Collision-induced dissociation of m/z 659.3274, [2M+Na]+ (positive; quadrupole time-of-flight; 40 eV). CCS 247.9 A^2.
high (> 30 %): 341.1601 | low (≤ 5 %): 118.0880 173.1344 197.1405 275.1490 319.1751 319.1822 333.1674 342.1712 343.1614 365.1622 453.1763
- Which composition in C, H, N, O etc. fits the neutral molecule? C16H22N4O3
- SMILES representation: COCc1n[nH]c(C2CCCCN2C(=O)c2c(C)coc2C)n1
